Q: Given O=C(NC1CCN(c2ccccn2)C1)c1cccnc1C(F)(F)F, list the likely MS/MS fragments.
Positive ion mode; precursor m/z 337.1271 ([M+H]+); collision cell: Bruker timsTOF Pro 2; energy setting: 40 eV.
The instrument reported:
174.0168	100	C7H3F3NO+
147.0922	98	C9H11N2+
107.0606	47	C6H7N2+
146.0218	33	C6H3F3N+
132.0686	21	C8H8N2+
337.1264	21	C16H16F3N4O+
78.0339	17	C5H4N+
119.0607	16	C7H7N2+
145.0765	14	C9H9N2+
95.0605	7	C5H7N2+
130.0654	5	C9H8N+
105.0450	5	C6H5N2+
131.0606	5	C8H7N2+
118.0657	4
162.1031	3	C9H12N3+
CCS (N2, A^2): 168.7
